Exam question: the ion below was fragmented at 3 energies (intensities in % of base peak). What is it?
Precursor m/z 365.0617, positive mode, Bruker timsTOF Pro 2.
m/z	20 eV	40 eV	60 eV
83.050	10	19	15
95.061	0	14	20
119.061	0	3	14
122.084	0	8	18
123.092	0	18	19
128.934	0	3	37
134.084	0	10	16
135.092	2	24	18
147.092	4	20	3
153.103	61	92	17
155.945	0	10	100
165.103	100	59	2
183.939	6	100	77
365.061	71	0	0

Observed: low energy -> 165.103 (C9H13N2O+) base peak; high energy -> 155.945 (C5H3BrN+) base peak.
Q: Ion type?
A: [M+H]+
Q: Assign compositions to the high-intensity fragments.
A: 183.939 C6H3BrNO+, 165.103 C9H13N2O+, 155.945 C5H3BrN+, 153.103 C8H13N2O+, 147.092 C9H11N2+, 135.092 C8H11N2+, 134.084 C8H10N2+, 123.092 C7H11N2+
Q: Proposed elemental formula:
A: C15H17BrN4O2
Q: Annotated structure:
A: Cn1nccc1C1OCCC1CNC(=O)c1ccncc1Br
